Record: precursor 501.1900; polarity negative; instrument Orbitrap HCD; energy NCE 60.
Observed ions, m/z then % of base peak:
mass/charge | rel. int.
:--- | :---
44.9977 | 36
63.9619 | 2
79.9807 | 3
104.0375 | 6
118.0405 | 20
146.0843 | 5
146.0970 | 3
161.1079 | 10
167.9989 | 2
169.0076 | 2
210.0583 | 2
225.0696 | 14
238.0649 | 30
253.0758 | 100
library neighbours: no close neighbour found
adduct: [M+HCOO]-
formula: C22H28N6O3S
fragments: 253.0758 C10H13N4O2S-, 238.0649 C10H12N3O2S-, 118.0405 C6H4N3-
smiles: CC(CC)n1nnc2cc(S(=O)(=O)N3CCC(C(=O)NCc4cccnc4)CC3)ccc21
name: 1-{[1-(BUTAN-2-YL)-1H-1,2,3-BENZOTRIAZOL-5-YL]SULFONYL}-N-[(PYRIDIN-3-YL)METHYL]PIPERIDINE-4-CARBOXAMIDE
